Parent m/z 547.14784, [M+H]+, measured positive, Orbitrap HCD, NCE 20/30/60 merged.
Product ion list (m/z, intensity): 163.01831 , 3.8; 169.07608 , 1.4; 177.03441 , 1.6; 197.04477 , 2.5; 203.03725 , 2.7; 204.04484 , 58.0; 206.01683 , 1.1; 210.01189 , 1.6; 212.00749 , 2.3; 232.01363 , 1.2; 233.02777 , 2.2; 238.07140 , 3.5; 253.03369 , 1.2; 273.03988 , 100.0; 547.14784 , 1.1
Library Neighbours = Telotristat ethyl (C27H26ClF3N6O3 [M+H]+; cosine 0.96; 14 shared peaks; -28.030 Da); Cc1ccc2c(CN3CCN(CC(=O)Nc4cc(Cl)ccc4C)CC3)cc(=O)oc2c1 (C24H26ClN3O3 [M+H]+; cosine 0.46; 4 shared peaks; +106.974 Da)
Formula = C25H22ClF3N6O3
Precursor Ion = C25H23ClF3N6O3+
Class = Amino acids, peptides, and analogues
Groups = carboxylic acid, primary amine, benzene ring, pyrazole, pyrimidine, trifluoromethyl, aryl chloride
Smiles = Cc1ccn(-c2cc(Cl)ccc2C(Oc2cc(-c3ccc(CC(N)C(=O)O)cc3)nc(N)n2)C(F)(F)F)n1
Name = Telotristat
